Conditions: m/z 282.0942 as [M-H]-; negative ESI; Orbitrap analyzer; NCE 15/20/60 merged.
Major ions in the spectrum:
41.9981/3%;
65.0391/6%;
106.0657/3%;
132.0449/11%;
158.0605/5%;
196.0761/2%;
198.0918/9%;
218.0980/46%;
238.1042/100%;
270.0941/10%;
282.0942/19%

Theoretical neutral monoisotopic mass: 283.1020
Which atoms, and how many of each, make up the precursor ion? C14H14F2NO3-
What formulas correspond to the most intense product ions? 270.0941 C13H14F2NO3-, 238.1042 C13H14F2NO-, 218.0980 C13H13FNO-, 198.0918 C13H12NO-, 132.0449 C8H6NO-
Parent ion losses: CO2 (carbon dioxide) to 238.1042
Hallmark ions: 41.9981 = cyanate
Empirical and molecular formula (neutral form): C14H15F2NO3
What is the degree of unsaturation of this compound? 7
Write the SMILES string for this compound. CC(F)(F)C1(C(=O)Nc2cccc(CC(=O)O)c2)CC1
